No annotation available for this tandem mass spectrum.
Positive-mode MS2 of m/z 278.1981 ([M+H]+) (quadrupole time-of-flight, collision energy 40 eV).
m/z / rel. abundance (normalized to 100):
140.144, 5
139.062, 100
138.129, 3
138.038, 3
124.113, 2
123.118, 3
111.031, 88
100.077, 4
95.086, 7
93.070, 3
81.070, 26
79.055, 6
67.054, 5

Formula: C14H23N5O
Smiles: CCn1cc(NC(=O)N2CCC(C)C3(CCC3)C2)nn1
